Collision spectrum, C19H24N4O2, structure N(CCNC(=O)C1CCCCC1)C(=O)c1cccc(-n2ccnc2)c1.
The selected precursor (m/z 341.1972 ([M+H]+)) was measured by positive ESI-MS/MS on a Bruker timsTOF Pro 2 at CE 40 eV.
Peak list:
83.0857; 48
116.0497; 3
143.0604; 7
144.0671; 4
154.1228; 5
170.0722; 2
171.0556; 38
188.0826; 7
214.0980; 100
231.1244; 63
